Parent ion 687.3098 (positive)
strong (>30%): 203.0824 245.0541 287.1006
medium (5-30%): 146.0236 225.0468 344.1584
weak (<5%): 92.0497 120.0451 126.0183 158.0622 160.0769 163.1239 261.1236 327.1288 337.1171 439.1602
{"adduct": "[2M+H]+", "formula": "C16H20F3N3O2", "smiles": "CCCN(CC(F)(F)F)C(=O)c1cccc(NC(=O)NC2CC2)c1", "instrument": "Bruker timsTOF Pro 2", "collision_energy": "60 eV", "ccs": "251.1"}
